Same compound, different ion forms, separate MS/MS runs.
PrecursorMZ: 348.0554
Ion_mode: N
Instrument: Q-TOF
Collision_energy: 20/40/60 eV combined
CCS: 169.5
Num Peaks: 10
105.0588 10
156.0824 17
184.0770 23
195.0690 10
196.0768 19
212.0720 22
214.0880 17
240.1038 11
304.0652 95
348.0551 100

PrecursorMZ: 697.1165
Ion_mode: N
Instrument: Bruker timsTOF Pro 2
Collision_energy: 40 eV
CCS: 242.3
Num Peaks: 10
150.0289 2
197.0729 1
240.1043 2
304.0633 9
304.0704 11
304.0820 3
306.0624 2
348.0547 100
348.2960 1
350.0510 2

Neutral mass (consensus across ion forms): 349.0627 from 348.0554 as [M-H]-; 349.0619 from 697.1165 as [2M-H]-
Formula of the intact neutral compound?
C16H15NO6S
Determine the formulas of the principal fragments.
from the [2M-H]- precursor, 348.0547 C16H14NO6S-, 304.0633 C15H14NO4S-
What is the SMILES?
Cc1cccc(NS(=O)(=O)c2cccc3c2OCCO3)c1C(=O)O
